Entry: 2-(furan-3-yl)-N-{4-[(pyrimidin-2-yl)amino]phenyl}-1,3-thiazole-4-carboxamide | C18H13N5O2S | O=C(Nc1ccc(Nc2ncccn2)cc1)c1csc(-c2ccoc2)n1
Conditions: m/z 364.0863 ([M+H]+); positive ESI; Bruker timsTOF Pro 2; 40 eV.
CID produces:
       mass/charge  RelativeIntensity                Ion
           106.030                 75
           122.007                 20            C6H4NS+
           150.002                174           C7H4NOS+
           170.072                 69           C10H8N3+
           177.996                999          C8H4NO2S+
           185.083                 29           C10H9N4+
           186.090                 44
           196.006                 31
           213.078                 34          C11H9N4O+
           346.077                163        C18H12N5OS+
CCS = 195.6
